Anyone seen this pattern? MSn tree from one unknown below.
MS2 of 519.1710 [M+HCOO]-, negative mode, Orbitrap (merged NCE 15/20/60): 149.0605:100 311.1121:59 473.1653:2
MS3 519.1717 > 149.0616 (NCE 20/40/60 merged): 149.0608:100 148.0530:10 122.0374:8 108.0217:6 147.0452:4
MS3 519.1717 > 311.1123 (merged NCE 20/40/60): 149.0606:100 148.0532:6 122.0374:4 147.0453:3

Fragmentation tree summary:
C22H31O14- -(C13H22O12)-> C9H9O2-
C22H31O14- -(C7H12O7)-> C15H19O7-
1. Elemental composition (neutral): C21H30O12
2. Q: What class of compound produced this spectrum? Carbohydrates and carbohydrate conjugates
3. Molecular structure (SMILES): C=CCc1ccc(OC2OC(CO)C(O)C(O)C2O)c(OC2OC(CO)C(O)C(O)C2O)c1
4. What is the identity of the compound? 3,4-Dihydroxyallylbenzene 3,4-di-O-glucoside
5. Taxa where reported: Piper retrofractum, Alpinia officinarum
